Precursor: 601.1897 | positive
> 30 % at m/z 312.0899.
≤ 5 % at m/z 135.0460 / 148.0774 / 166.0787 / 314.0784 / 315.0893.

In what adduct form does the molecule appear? [2M+Na]+. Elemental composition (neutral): C13H15N5OS. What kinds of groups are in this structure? amide; thiazole. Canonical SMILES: O=C(NCc1nnc(C2CC2)n1C1CC1)c1cscn1. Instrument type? Bruker timsTOF Pro 2. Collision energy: 60 eV. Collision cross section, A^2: 238.7.
